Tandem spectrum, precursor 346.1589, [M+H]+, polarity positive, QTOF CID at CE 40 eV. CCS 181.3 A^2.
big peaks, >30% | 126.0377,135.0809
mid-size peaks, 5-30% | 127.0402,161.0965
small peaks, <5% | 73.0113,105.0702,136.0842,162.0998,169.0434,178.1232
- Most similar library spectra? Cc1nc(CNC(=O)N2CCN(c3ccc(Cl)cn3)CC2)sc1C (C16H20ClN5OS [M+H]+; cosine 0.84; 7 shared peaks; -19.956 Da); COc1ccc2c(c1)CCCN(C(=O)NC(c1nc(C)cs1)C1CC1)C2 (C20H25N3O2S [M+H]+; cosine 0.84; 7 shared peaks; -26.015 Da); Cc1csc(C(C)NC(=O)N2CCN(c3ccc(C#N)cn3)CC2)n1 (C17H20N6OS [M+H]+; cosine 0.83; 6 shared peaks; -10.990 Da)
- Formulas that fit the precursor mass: C13H26F2NO5P (-0.1 ppm), C9H25FN7O2PS (+1.2 ppm), C18H23N3O2S (+1.5 ppm), C10H22ClF2N7O2 (+7.1 ppm), C11H28N3O5PS (+8.4 ppm); 58 CHNOPSFCl formulas within 10 ppm
- State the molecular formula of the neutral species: C18H23N3O2S
- Which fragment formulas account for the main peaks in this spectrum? 161.0965 C11H13O+, 135.0809 C9H11O+, 126.0377 C6H8NS+
- What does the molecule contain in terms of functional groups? methoxy, urea, benzene ring, thiazole
- Name: 7-methoxy-N-[1-(5-methyl-1,3-thiazol-2-yl)ethyl]-2,3,4,5-tetrahydro-1H-2-benzazepine-2-carboxamide
- Identify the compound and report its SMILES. COc1ccc2c(c1)CCCN(C(=O)NC(C)c1ncc(C)s1)C2
